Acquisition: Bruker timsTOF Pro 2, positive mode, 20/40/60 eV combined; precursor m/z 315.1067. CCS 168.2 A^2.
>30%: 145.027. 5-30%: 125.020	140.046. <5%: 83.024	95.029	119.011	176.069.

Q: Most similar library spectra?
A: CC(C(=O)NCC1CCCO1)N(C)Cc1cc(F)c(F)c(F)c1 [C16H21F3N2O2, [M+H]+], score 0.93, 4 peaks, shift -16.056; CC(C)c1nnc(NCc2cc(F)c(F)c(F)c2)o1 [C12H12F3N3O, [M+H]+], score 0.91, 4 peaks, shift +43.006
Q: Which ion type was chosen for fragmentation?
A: [M+H]+
Q: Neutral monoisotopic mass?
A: 314.0991
Q: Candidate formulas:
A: C14H17F2N2O2P (-0.5 ppm), C13H13F3N4O2 (+1.2 ppm), C15H14N4O4 (-6.6 ppm), C8H20ClN6O3P (-9.2 ppm); 55 CHNOPSFCl formulas within 10 ppm
Q: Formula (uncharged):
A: C13H13F3N4O2
Q: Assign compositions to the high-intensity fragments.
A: 145.027 C7H4F3+, 140.046 C5H6N3O2+, 125.020 C7H3F2+
Q: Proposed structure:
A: Cc1noc(CNC(=O)N(C)Cc2cc(F)c(F)c(F)c2)n1
